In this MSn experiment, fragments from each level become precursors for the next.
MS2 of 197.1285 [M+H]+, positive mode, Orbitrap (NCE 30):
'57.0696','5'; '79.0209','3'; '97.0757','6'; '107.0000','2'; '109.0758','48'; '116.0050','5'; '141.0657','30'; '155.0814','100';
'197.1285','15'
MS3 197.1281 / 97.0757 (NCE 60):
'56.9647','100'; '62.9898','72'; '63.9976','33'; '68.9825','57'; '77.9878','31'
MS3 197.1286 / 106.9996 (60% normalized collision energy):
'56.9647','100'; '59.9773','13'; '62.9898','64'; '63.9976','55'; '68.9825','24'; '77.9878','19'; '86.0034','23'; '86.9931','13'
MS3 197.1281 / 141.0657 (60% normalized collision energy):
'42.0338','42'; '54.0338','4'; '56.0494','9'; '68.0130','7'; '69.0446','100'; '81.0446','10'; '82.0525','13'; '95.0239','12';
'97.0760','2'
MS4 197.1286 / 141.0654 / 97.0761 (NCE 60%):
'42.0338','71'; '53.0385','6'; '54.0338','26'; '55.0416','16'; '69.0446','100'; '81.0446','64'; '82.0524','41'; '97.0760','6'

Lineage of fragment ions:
C10H17N2O2+, minus C5H8O2 gives C5H9N2+
C10H17N2O2+, minus C5H16N gives C5HNO2+
C10H17N2O2+, minus C4H8 gives C6H9N2O2+, minus CO2 gives C5H9N2+
Formula: C10H16N2O2
Smiles: CCc1c(C(=O)O)cnn1C(C)(C)C
